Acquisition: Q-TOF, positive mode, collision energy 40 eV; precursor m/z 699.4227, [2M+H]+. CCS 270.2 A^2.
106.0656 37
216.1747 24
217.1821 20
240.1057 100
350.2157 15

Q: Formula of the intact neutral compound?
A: C20H31NO2S
Q: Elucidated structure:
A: O=S(Cc1cccc(NC2CCCCCCC2)c1)C1CCOCC1
